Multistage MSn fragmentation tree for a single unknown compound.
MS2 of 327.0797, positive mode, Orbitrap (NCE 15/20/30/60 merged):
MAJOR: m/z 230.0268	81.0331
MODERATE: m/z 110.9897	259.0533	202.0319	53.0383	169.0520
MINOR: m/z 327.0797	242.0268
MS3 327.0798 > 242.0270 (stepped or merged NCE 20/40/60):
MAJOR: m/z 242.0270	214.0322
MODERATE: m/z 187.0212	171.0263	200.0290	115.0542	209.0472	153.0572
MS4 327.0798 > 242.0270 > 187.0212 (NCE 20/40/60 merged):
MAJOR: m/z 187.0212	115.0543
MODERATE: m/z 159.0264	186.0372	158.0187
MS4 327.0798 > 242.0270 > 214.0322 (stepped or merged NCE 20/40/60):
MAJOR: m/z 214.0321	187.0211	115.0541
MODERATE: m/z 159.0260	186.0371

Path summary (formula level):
C17H15N2O3S+ -(C4H7NO)-> C13H8NO2S+ -(C2HNO)-> C11H7OS+
C17H15N2O3S+ -(C4H7NO)-> C13H8NO2S+ -(CO)-> C12H8NOS+
{"adduct": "[M+H]+", "formula": "C17H14N2O3S", "smiles": "O=C(Nc1cccc(C(=O)NCc2ccco2)c1)c1cccs1"}
